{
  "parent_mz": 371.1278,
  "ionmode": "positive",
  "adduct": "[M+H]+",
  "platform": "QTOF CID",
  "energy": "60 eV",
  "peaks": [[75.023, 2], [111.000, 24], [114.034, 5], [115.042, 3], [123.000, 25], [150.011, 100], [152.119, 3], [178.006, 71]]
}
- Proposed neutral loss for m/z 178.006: C10H15N3O
- Which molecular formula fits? C19H19ClN4O2
- Double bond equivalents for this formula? 12
- What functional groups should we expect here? amide, benzene ring, pyrazole, aryl chloride
- Proposed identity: 3-(2-chlorophenyl)-N-(5-cyclopentyl-1H-pyrazol-3-yl)-5-methyl-1,2-oxazole-4-carboxamide
- What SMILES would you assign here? Cc1onc(-c2ccccc2Cl)c1C(=O)Nc1cc(C2CCCC2)[nH]n1
